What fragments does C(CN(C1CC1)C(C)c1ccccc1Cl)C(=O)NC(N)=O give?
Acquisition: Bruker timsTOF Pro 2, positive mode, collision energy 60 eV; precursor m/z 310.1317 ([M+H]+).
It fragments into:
strong (>30%): 77.0400 103.0551
medium (5-30%): 102.0473 139.0318
Ion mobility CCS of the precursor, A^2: 167.3
